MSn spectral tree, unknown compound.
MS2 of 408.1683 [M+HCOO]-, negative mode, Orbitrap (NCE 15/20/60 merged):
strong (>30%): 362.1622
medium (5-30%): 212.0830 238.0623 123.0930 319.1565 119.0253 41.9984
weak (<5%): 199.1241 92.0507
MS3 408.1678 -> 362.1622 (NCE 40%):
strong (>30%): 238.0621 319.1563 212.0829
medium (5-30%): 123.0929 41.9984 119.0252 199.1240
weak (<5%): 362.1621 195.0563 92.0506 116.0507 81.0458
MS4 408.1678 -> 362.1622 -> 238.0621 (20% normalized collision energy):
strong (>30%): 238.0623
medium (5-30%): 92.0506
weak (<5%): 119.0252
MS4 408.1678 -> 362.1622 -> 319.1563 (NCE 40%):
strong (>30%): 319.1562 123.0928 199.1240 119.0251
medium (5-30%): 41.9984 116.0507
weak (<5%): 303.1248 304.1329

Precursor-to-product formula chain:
C21H22N5O4- -(CH2O2)-> C20H20N5O2- -(C7H12N2)-> C13H8N3O2-
C21H22N5O4- -(CH2O2)-> C20H20N5O2- -(CHNO)-> C19H19N4O-
formula: C20H21N5O2
smiles: CC(C)(C)c1cc(C(=O)Nc2cccc(C(=O)Nc3ccncc3)c2)n[nH]1
